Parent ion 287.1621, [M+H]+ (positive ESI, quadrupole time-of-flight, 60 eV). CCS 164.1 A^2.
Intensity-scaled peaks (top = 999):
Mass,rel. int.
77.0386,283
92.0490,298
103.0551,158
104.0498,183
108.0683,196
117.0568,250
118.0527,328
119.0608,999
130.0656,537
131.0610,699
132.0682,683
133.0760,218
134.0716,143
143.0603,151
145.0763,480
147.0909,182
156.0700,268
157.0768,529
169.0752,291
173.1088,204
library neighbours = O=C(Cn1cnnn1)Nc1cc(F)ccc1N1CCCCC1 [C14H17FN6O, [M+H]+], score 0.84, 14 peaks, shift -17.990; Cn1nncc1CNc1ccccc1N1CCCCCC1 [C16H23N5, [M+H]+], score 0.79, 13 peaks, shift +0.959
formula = C14H18N6O
diagnostic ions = 77.0386 = phenyl
smiles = O=C(Cn1cnnn1)Nc1ccccc1N1CCCCC1
name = N-[2-(piperidin-1-yl)phenyl]-2-(1H-1,2,3,4-tetrazol-1-yl)acetamide
